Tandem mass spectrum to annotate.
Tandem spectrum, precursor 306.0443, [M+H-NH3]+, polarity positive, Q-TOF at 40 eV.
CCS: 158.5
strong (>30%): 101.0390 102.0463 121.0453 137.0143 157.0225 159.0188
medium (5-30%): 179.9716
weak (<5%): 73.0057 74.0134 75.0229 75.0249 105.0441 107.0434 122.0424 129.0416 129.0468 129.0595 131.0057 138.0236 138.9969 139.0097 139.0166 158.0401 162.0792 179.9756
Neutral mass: 322.0633. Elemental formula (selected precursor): C14H10ClFN3O2+. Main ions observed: 157.0225 C8H7ClF+, 121.0453 C8H6F+, 101.0390 C8H5+. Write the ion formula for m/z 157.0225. C8H7ClF+. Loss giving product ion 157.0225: C6H3N3O2. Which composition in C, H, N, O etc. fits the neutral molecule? C14H12ClFN4O2. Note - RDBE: 10. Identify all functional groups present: amide, benzene ring, aryl fluoride, aryl chloride. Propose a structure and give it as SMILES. NC(=O)c1nccnc1C(=O)NCCc1ccc(F)cc1Cl.
